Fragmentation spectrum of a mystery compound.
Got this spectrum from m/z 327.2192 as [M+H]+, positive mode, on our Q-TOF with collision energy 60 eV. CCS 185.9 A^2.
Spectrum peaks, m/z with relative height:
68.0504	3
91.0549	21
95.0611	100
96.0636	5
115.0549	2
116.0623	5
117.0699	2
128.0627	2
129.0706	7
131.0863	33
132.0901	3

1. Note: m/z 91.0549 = C7H7+
2. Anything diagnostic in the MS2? 91.0549 = benzyl/tropylium
3. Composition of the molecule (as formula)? C19H26N4O
4. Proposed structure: CC(C)c1ccc2c(c1)C(NC(=O)NCc1cn(C)cn1)CCC2
